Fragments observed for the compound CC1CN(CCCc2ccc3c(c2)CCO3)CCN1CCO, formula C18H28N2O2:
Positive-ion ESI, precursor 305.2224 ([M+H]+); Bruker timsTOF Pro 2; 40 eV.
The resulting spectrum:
BIG PEAKS (above 30% of base peak)	88.077,133.065,305.223
MID-SIZE PEAKS (5-30%)	70.066,72.082,86.097,98.097,102.092,161.097,204.139,257.166,288.184
